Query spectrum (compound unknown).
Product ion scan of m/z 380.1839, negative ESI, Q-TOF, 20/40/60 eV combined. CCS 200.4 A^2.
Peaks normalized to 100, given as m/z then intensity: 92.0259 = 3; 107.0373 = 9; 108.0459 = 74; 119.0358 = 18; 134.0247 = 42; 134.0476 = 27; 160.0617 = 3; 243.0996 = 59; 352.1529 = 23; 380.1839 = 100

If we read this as [M-H]-, the neutral should be 380.1839 + 1.0073 = 381.1912 Da.
formula_candidates=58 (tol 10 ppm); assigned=C19H23N7O2; error=-0.4 ppm; rdbe=12
Annotated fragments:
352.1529 C17H18N7O2-, loss of ethylene (C2H4)
243.0996 C11H11N6O-, loss of C8H11NO
160.0617 C7H6N5-, loss of C12H16N2O2
134.0476 C5H4N5-, loss of C14H18N2O2
134.0247 C7H4NO2-, loss of C12H18N6
119.0358 C5H3N4-, loss of C14H19N3O2
108.0459 C6H6NO-, loss of C13H16N6O
Annotated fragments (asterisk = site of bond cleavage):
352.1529 *Oc1ccccc1NC(=O)CN1CCN(c2ccc3nncn3n2)CC1
243.0996 *C(=O)CN1CCN(c2ccc3nncn3n2)CC1
134.0476 *N(*)c1ccc2nncn2n1
134.0247 *Oc1ccccc1NC(*)=O
All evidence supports C19H23N7O2 with the connectivity n12cnnc1ccc(N1CCN(CC(=O)Nc3ccccc3OCC)CC1)n2.
